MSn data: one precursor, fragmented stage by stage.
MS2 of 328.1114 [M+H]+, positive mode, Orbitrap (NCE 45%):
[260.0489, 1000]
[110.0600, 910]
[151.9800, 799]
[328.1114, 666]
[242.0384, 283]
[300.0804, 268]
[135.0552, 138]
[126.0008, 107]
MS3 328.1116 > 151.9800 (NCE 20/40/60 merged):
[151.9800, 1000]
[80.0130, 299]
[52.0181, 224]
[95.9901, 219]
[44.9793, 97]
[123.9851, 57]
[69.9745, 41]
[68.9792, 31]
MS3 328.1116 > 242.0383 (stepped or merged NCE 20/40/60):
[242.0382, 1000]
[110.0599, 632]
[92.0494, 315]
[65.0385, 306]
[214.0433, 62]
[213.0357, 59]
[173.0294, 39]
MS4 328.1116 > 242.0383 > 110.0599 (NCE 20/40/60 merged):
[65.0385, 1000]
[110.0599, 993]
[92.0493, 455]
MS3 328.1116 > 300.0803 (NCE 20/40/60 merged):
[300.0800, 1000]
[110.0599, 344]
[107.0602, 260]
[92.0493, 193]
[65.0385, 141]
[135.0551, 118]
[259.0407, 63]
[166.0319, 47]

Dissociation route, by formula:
C17H18N3O2S+ -(C11H16N2)-> C6H2NO2S+
C17H18N3O2S+ -(C5H10O)-> C12H8N3OS+
C17H18N3O2S+ -(C2H4)-> C15H14N3O2S+
1. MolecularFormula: C17H17N3O2S
2. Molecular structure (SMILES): O=c1c2sccc2n(CC2CCC2)c(=O)n1Cc1ccccn1
